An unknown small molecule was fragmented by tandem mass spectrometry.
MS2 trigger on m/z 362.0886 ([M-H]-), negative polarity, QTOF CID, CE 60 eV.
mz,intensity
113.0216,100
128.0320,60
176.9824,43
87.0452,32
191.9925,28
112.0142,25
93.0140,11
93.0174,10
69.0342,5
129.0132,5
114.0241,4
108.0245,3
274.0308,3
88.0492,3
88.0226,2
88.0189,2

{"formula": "C15H19F2NO5S", "smiles": "CC(C)(C(=O)O)C1(O)CCN(S(=O)(=O)c2cc(F)cc(F)c2)CC1", "name": "2-[1-(3,5-difluorobenzenesulfonyl)-4-hydroxypiperidin-4-yl]-2-methylpropanoic acid"}
